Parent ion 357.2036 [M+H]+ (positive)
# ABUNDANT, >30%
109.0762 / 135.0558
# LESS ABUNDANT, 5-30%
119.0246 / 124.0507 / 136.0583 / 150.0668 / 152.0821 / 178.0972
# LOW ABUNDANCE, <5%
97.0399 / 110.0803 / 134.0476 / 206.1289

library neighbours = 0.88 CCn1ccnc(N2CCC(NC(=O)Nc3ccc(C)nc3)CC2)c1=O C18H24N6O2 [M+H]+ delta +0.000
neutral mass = 356.1961
candidate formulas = C18H24N6O2 (+0.7 ppm), C14H32N2O6S (-5.0 ppm), C11H29N6O5P (+7.4 ppm); 48 CHNOPSFCl formulas within 10 ppm
formula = C18H24N6O2
fragments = 152.0821 C7H10N3O+, 135.0558 C7H7N2O+, 109.0762 C6H9N2+
groups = urea, pyridine, piperidine
smiles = CCn1ccnc(N2CCC(NC(=O)Nc3ccnc(C)c3)CC2)c1=O
instrument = Bruker timsTOF Pro 2
collision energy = 60 eV
ccs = 188.6
